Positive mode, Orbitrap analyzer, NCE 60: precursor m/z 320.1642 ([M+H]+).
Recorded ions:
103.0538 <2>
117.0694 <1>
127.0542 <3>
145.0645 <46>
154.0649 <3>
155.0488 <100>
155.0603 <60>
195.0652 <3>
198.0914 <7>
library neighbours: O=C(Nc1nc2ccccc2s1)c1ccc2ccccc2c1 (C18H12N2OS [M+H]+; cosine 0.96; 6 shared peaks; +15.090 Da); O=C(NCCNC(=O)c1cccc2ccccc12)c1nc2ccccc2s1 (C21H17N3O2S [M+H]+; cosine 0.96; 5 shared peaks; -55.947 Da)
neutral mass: 319.1572
formula: C21H21NO2
fragments: 198.0914 C13H12NO+, 155.0488 C11H7O+, 145.0645 C10H9O+
